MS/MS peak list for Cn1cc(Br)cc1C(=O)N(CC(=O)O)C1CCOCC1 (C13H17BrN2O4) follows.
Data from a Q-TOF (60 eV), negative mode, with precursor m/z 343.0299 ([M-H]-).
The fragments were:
78.919;1.00|92.051;0.04|143.948;0.07|157.962;0.21
Collision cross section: 247.9
